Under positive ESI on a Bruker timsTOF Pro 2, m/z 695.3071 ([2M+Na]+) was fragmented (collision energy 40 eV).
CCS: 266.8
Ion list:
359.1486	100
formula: C19H20N4O2
fragments: 359.1486 C19H20N4NaO2+
rdbe: 12
